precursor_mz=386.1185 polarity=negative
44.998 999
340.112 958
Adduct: [M+HCOO]-
Formula: C18H19N3O2S
Fragments: 340.112 C18H18N3O2S-
Neutral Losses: CH2O2 (formic acid from the adduct) to 340.112
Smiles: Cc1noc(C)c1CCC(=O)NCc1cccnc1-c1cccs1
Instrument: Orbitrap ID-X
Collision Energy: NCE 15
